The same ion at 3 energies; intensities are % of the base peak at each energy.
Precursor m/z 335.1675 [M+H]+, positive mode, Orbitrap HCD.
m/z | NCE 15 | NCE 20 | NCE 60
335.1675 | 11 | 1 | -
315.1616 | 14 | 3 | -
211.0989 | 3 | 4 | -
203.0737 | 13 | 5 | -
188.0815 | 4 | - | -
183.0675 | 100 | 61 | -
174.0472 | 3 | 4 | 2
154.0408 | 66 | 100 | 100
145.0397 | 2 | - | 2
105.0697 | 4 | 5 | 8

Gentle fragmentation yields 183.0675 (C7H8FN4O+) as the main ion, while stronger fragmentation makes 154.0408 (C6H5FN3O+) the main ion.
Formula: C17H20F2N4O
Smiles: Cn1ncc(NC(=O)N2CC(C)(C)C2c2ccccc2)c1C(F)F
